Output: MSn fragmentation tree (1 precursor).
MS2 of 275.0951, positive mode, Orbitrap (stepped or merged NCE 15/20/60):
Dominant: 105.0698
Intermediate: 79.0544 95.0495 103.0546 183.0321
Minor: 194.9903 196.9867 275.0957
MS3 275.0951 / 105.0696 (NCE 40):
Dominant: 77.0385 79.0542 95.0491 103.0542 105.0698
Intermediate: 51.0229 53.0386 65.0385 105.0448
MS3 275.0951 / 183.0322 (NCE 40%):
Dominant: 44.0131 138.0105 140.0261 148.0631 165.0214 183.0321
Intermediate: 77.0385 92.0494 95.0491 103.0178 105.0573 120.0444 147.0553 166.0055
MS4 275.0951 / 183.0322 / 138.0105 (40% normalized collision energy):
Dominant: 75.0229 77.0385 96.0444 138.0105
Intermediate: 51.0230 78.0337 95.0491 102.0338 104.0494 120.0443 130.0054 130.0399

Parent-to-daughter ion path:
C15H16ClN2O+, minus C7H7ClN2O gives C8H9+
C15H16ClN2O+, minus C7H8 gives C8H8ClN2O+, minus CH3NO gives C7H5ClN+
What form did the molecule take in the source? [M+H]+
Best-fit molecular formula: C15H15ClN2O
Candidate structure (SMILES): Cc1ccccc1CNc1cc(C(N)=O)ccc1Cl
What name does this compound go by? 4-chloro-3-{[(2-methylphenyl)methyl]amino}benzamide
